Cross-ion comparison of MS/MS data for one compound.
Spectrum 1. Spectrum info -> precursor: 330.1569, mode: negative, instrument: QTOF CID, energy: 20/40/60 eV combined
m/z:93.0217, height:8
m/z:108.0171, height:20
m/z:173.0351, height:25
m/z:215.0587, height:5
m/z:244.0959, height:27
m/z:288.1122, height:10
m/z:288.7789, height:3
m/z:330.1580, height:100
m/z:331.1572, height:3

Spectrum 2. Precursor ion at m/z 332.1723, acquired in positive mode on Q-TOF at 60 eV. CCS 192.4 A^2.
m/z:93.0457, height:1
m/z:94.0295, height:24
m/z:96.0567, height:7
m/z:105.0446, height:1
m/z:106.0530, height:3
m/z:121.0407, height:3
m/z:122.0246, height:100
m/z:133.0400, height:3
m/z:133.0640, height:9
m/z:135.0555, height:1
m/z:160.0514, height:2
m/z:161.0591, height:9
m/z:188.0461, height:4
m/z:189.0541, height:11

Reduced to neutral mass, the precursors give 331.1642 from 330.1569 as [M-H]-, 331.1650 from 332.1723 as [M+H]+.
Assigned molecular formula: C16H21N5O3
List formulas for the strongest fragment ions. from the [M-H]- precursor, 288.1122 C13H14N5O3-; 215.0587 C10H7N4O2-
Candidate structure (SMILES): CN(C)C(=O)Cn1cc(NC(=O)c2ccc(OC(C)C)nc2)cn1
